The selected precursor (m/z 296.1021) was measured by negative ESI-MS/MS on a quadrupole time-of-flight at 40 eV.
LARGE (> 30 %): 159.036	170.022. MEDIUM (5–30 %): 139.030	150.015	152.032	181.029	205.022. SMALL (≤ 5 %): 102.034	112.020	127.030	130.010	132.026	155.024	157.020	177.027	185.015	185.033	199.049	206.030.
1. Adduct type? [M-H]-
2. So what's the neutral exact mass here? 297.1089
3. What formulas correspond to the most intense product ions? 205.022 C10H3F2N2O-, 177.027 C9H3F2N2-, 170.022 C8H3F3N-, 159.036 C9H4FN2-, 150.015 C8H2F2N-, 139.030 C9H3N2-, 130.010 C8HFN-, 127.030 C8H3N2-
4. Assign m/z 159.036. C9H4FN2-
5. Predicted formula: C14H14F3N3O
6. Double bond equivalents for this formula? 8
7. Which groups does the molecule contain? amide, aniline nitrogen, nitrile, benzene ring, trifluoromethyl
8. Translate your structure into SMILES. N#Cc1cc(NCC(=O)NCC2CC2)ccc1C(F)(F)F
